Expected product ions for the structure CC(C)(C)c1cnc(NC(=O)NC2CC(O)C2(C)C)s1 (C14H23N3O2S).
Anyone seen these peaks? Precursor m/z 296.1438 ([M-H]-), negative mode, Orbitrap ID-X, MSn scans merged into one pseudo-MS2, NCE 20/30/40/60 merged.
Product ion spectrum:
296.1433 14; 155.0645 49; 99.0023 6; 97.9944 100; 70.9835 5
65.0145 33
